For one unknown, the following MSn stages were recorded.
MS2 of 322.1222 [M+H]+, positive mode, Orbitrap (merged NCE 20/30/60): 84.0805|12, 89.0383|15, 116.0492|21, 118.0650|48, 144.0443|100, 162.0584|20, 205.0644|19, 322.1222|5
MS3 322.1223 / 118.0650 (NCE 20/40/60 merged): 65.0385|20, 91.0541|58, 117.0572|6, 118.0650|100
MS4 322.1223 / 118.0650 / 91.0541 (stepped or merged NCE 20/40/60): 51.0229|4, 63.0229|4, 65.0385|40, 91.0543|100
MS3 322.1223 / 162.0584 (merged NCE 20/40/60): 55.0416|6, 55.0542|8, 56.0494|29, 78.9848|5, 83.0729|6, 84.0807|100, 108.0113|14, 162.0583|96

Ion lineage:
C15H20N3O3S+, minus C7H12N2O3S gives C8H8N+, minus CHN gives C7H7+
C15H20N3O3S+, minus C9H8N2O gives C6H12NO2S+
- Formula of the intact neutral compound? C15H19N3O3S
- Name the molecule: N-(1-methanesulfonylpiperidin-3-yl)-1H-indole-2-carboxamide
- Inferred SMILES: O=S(C)(=O)N1CCCC(NC(=O)c2cc3ccccc3[nH]2)C1
